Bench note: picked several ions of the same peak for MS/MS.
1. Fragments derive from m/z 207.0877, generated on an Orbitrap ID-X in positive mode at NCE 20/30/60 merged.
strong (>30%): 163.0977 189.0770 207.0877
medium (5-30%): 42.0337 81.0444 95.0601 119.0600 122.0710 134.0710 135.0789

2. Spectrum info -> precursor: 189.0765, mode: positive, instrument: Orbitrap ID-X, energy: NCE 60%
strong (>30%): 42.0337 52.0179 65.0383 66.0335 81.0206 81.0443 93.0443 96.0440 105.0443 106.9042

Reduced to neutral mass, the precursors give 206.0804 from 207.0877 as [M+H]+, 206.0798 from 189.0765 as [M+H-H2O]+.
Elemental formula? C9H10N4O2. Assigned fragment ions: from the [M+H]+ precursor, 189.0770 C9H9N4O+; 163.0977 C8H11N4+; 95.0601 C5H7N2+; 81.0444 C4H5N2+. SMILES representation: Cc1nn(C)c(-n2cccn2)c1C(=O)O.
